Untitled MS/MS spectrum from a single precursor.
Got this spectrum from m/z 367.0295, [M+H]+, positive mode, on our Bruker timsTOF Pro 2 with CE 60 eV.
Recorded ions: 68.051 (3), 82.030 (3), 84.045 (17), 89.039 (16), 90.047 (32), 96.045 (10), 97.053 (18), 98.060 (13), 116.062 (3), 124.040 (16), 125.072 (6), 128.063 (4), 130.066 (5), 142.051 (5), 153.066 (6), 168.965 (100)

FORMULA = C15H15BrN2O4
GROUPS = carboxylic acid; amide; benzene ring; aryl bromide
NAME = 2-{N-[(3-bromophenyl)methyl]-1-(2,4-dimethyl-1,3-oxazol-5-yl)formamido}acetic acid
SMILES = c1(Br)cccc(CN(CC(=O)O)C(=O)c2oc(C)nc2C)c1
